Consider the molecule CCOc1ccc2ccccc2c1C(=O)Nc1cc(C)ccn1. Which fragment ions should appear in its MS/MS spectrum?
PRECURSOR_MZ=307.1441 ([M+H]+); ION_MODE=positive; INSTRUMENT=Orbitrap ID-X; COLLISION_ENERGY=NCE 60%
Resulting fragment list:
**SMALL PEAKS** 199.0751 [C13H11O2+]
**MID-SIZE PEAKS** 115.0539 [C9H7+] / 143.0489 [C10H7O+] / 181.0646 [C13H9O+]
**BIG PEAKS** 171.0439 [C11H7O2+]
